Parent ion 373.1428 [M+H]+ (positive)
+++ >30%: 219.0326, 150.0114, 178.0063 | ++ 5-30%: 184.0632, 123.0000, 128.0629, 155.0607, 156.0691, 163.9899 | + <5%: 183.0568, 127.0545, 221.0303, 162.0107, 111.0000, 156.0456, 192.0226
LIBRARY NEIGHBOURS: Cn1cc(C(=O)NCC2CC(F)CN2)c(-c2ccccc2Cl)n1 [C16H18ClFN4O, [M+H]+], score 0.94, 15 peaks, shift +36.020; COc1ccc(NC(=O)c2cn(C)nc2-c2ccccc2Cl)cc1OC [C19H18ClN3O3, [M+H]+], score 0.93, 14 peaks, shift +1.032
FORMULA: C19H21ClN4O2
SMILES: Cn1cc(C(=O)NC2CCC(=O)NC2C2CC2)c(-c2ccccc2Cl)n1
INSTRUMENT: Bruker timsTOF Pro 2
COLLISION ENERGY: 60 eV
CCS: 187.6
